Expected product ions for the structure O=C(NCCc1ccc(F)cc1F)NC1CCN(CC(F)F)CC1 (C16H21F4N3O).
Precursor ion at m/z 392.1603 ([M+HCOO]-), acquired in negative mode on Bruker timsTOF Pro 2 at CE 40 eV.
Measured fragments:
+++ (>30%): 136.0563 [C8H7FN-]
++ (5-30%): 134.0391, 206.1104, 121.0328, 134.0434
+ (<5%): 188.0984, 206.1059
Ion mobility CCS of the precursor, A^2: 188.2
